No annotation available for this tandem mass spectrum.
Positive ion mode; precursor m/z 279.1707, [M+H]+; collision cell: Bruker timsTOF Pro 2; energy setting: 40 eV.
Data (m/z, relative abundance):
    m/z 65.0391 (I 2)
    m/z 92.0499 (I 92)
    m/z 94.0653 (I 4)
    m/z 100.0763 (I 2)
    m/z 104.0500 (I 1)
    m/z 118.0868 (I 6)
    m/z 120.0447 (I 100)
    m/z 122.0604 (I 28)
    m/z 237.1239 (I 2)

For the [M+H]+ case the neutral comes to 279.1707 - 1.0073 = 278.1634 Da.
Of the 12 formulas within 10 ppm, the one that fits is C15H22N2O3 (+1.4 ppm, RDBE 6).
Annotated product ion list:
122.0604 C7H8NO+, loss of C8H15NO2
120.0447 C7H6NO+, loss of C8H17NO2
118.0868 C5H12NO2+, loss of C10H11NO
94.0653 C6H8N+, loss of C9H15NO3
92.0499 C6H6N+, loss of C9H17NO3
Assigned: 4-(2-methylpyridine-3-carbonyl)-2-[(propan-2-yloxy)methyl]morpholine / C15H22N2O3 / Cc1ncccc1C(=O)N1CCOC(COC(C)C)C1
